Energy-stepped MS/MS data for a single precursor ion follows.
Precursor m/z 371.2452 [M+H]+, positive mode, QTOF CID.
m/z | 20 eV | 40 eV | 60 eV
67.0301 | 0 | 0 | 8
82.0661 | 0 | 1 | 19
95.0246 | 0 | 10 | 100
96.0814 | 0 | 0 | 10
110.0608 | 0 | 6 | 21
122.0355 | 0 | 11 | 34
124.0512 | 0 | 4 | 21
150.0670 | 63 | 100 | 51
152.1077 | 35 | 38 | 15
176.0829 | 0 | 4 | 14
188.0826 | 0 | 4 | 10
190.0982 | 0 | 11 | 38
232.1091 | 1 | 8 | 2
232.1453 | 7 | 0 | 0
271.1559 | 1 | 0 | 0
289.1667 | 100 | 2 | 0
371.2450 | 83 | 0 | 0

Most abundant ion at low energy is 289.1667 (C15H21N4O2+); at high energy it is 95.0246 (C4H3N2O+).
formula: C21H30N4O2
name: 6-[6-(cyclohexyloxy)pyrazin-2-yl]-1-cyclopropyl-decahydro-1,6-naphthyridin-2-one
smiles: O=C1CCC2CN(c3cncc(OC4CCCCC4)n3)CCC2N1C1CC1
